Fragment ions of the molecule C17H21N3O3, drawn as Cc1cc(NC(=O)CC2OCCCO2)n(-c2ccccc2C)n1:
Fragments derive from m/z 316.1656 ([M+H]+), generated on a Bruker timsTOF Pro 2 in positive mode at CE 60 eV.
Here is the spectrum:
{91.0546 (68) [C7H7+]; 106.0655 (41); 118.0657 (53); 130.0660 (60); 131.0686 (68); 132.0687 (51); 144.0778 (39); 145.0764 (100); 147.0920 (78); 158.0481 (57); 174.0678 (52) [C9H8N3O+]; 214.0980 (44) [C12H12N3O+]}
